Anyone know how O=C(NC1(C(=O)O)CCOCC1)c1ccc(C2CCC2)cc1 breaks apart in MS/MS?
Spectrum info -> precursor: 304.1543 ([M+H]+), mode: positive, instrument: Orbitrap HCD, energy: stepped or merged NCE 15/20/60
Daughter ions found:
100.076/8
103.054/8
121.065/5
131.049/87
159.081/100
304.155/7
